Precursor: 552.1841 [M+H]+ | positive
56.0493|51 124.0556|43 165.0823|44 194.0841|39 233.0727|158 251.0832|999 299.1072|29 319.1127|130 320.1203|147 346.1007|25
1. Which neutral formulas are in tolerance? C31H23F2N5O3 (-0.1 ppm), C27H28F3NO8 (+0.2 ppm), C33H29NO5S (+0.3 ppm), C16H33F4N3O11S (-0.7 ppm), C18H33ClF6N3O5P (+3.2 ppm); 250 CHNOPSFCl formulas within 5 ppm
2. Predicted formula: C31H23F2N5O3
3. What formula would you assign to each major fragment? 165.0823 C9H10FN2+
4. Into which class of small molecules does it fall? Benzene and substituted derivatives / Anilides
5. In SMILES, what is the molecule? Cc1c(C(=O)Nc2ccc(Oc3ccnc4[nH]cc(-c5ccccc5)c34)c(F)c2)c(=O)n(-c2ccc(F)cc2)n1C
6. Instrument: Orbitrap ID-X
7. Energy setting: NCE 45
